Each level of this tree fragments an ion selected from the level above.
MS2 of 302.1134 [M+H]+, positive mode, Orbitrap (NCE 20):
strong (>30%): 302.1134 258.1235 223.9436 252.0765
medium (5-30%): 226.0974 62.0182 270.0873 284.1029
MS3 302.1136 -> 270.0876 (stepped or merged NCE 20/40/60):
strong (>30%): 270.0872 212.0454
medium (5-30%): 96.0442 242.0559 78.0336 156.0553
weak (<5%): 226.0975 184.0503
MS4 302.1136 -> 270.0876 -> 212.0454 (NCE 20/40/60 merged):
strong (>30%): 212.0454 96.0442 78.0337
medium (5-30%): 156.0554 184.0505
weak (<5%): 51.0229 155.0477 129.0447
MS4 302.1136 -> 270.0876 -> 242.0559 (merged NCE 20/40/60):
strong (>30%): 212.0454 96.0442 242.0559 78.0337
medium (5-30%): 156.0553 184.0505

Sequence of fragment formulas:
C15H16N3O4+ -(CH4O)-> C14H12N3O3+ -(C3H6O)-> C11H6N3O2+
C15H16N3O4+ -(CH4O)-> C14H12N3O3+ -(C2H4)-> C12H8N3O3+
- Neutral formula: C15H15N3O4
- Output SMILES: COCCCn1c(C(=O)O)cc2c(=O)n3ccccc3nc21
